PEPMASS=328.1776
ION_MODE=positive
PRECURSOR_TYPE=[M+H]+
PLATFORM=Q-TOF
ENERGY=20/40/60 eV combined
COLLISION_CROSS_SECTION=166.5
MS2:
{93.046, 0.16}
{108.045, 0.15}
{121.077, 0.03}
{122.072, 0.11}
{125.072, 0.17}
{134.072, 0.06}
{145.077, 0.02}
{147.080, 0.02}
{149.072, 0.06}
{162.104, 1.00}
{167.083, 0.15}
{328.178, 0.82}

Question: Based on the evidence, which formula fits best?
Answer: C17H21N5O2
Question: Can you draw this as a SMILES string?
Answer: CC(=O)NCc1cc(OC2CCN(c3ccnc(C)n3)C2)ccn1
